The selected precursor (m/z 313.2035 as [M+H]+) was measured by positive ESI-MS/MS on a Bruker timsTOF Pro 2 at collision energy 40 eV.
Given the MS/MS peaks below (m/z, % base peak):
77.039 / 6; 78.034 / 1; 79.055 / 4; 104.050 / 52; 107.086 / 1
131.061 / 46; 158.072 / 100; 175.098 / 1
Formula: C18H24N4O
Smiles: COC1CC2CC(NCc3ccc(-n4cncn4)cc3)CC2C1
